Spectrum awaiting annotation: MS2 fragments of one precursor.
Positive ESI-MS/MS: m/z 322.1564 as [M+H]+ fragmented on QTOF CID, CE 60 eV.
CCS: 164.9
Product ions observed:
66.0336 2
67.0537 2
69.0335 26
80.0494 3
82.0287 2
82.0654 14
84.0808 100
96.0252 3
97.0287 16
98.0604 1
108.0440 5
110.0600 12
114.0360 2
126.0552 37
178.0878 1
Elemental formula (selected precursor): C16H21FN3O3+
Exercise: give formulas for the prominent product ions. 126.0552 C6H8NO2+; 97.0287 C5H5O2+; 84.0808 C5H10N+; 82.0654 C5H8N+; 69.0335 C4H5O+
Which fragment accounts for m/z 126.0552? C6H8NO2+
Anything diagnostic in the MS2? 84.0808 = tetrahydropyridinium (piperidine type)
MolecularFormula: C16H20FN3O3
Suggested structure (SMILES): c1ccnc(OC2CCCN(C(=O)C3(C(=O)NC)CC3)C2)c1F
